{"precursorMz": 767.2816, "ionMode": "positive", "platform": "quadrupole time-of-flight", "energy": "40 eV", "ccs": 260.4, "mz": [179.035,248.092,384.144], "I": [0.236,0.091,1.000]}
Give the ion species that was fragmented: [2M+H]+. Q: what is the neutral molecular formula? C21H21NO6. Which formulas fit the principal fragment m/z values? 384.144 C21H22NO6+, 248.092 C13H14NO4+, 179.035 C9H7O4+. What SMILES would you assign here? C(Oc1ccc(C(=O)N2CCCC2c2cccc3c2OCCO3)cc1)C(=O)O.
